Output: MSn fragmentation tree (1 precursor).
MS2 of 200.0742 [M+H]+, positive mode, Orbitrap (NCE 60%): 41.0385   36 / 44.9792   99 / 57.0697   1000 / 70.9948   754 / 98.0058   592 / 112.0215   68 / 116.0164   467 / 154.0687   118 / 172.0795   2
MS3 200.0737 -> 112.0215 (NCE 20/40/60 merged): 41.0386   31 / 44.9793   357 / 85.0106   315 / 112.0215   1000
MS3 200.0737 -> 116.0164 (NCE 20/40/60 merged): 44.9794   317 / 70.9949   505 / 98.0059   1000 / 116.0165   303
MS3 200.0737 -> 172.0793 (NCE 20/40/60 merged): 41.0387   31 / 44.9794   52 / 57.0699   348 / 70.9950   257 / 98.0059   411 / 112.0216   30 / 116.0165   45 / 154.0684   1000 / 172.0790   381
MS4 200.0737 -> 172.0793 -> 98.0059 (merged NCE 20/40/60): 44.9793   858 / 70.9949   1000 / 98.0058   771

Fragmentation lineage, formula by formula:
C9H14NO2S+ -(C5H8O)-> C4H6NOS+
C9H14NO2S+ -(CO)-> C8H14NOS+ -(C4H10O)-> C4H4NS+
Formula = C9H13NO2S
Smiles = CC(C)(C)c1nc(CC(=O)O)cs1
